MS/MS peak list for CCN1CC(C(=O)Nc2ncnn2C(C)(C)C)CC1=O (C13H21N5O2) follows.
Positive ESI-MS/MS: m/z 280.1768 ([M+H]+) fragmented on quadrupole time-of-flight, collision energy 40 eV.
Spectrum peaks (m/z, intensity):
84.0442 (78), 85.0507 (357), 97.0506 (35), 111.0308 (27), 112.0759 (107), 121.0512 (174), 139.0618 (999), 167.0565 (475), 179.0566 (21)
